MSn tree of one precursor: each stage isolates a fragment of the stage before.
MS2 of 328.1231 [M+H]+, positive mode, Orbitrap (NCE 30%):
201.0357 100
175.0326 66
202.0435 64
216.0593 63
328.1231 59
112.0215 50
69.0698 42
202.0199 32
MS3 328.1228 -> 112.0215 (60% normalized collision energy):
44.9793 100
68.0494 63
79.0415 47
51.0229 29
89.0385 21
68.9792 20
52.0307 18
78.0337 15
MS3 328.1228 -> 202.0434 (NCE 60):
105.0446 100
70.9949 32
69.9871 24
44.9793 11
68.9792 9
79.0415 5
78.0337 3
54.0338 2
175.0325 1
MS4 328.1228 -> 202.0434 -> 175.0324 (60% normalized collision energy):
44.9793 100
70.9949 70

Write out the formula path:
C16H18N5OS+ -(C6H10N2O)-> C10H8N3S+ -(CHN)-> C9H7N2S+
Based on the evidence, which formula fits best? C16H17N5OS
Structure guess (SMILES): CCC1(Cn2cc(-c3csc(-c4ccccn4)n3)nn2)COC1
